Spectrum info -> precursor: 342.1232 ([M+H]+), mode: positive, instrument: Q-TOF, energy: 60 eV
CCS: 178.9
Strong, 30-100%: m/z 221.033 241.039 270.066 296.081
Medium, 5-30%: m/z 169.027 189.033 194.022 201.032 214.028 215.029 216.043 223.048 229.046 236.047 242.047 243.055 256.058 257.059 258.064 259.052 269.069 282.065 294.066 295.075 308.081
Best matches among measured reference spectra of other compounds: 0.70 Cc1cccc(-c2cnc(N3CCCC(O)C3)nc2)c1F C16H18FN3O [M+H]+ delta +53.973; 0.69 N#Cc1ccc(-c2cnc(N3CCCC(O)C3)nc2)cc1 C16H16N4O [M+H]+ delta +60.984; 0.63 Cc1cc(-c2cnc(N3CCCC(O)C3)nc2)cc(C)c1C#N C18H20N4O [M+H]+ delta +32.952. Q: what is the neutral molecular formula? C16H15F4N3O. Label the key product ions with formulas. 296.081 C14H10F4N3+, 241.039 C11H5F4N2+, 221.033 C11H4F3N2+. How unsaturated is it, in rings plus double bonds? 9. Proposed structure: c1nc(N2CCCC(O)C2)ncc1-c1ccc(F)c(C(F)(F)F)c1.
